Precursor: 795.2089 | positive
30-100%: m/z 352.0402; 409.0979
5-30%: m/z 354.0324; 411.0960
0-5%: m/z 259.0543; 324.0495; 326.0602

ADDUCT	[2M+Na]+
FORMULA	C15H22N4O4S2
SMILES	Cc1ccc(S(=O)(=O)N2CCN(CC(=O)NC(=O)NC3CC3)CC2)s1
INSTRUMENT	Bruker timsTOF Pro 2
COLLISION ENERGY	40 eV
CCS	265.6
